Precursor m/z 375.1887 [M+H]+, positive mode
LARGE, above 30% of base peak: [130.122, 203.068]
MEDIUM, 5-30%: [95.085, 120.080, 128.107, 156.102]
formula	C18H25F3N2O3
fragments	203.068 C10H10F3O+; 156.102 C8H14NO2+; 130.122 C7H16NO+; 128.107 C7H14NO+; 95.085 C7H11+
groups	urea, benzene ring, trifluoromethyl
smiles	CC(CC1CCOC1)NC(=O)NCc1ccc(COCC(F)(F)F)cc1
instrument	Orbitrap ID-X
collision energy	NCE 30%
